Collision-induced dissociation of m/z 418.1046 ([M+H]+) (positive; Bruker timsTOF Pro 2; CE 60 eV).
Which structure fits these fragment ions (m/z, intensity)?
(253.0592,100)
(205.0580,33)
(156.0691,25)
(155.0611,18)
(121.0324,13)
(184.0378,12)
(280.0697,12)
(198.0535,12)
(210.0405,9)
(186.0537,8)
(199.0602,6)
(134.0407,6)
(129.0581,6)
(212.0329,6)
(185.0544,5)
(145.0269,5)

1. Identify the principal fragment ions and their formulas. 280.0697 C13H9F3N3O+, 253.0592 C12H8F3N2O+, 121.0324 C4H9O2S+
2. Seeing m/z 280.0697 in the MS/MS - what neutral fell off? C4H10O3S
3. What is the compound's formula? C17H18F3N3O4S
4. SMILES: Cc1cc(=O)c(C(=O)NCCCS(C)(=O)=O)nn1-c1cccc(C(F)(F)F)c1
